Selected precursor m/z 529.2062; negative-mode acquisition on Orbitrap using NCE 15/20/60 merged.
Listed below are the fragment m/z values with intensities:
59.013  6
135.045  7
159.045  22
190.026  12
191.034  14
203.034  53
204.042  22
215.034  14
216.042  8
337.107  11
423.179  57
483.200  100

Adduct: [M+HCOO]-
Neutral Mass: 484.2097
Precursor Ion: C28H33O10-
Fragments: 483.200 C27H31O8-, 423.179 C25H27O6-, 203.034 C11H7O4-
Neutral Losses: CH2O2 (formic acid from the adduct) to 483.200
Diagnostic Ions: 59.013 = acetate or sugar cross-ring ion
Formula: C27H32O8
Rdbe: 12
Class: Terpene lactones
Np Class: Terpenoids > Triterpenoids
Groups: ester; lactone; ketone; phenol; alcohol; benzene ring
Name: Chrodrimanin B
Smiles: CC(=O)OC1c2c3c(cc(O)c2C(=O)OC1C)OC1(C)C(O)CC2C(C)(C)C(=O)C=CC2(C)C1C3
Reported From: Talaromyces amestolkiae, Talaromyces verruculosus, Talaromyces funiculosus
